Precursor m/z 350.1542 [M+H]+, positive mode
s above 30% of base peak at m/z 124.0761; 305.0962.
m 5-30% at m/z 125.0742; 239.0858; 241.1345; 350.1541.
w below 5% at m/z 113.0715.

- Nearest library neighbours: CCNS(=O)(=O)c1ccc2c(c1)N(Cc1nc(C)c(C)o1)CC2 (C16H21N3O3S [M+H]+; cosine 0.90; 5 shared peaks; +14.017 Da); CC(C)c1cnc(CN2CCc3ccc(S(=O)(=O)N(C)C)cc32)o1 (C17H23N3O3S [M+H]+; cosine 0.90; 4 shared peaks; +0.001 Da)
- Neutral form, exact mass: 349.1460
- Neutral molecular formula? C17H23N3O3S
- Which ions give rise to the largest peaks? 305.0962 C15H17N2O3S+, 241.1345 C15H17N2O+, 124.0761 C7H10NO+
- Elucidated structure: CCNS(=O)(=O)c1ccc2c(c1)N(Cc1ncc(C(C)C)o1)CC2
- MS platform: Bruker timsTOF Pro 2
- Energy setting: 20 eV
- CCS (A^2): 182.7
